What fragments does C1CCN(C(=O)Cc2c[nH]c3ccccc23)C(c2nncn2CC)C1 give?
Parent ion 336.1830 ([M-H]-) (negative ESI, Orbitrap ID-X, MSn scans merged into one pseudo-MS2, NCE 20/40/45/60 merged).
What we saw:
336.183:40[C19H22N5O-] 151.099:100[C7H11N4-] 146.061:5 130.066:3[C9H8N-] 94.041:3[C4H4N3-] 93.021:3 69.045:15 68.025:26[C2H2N3-] 41.014:15
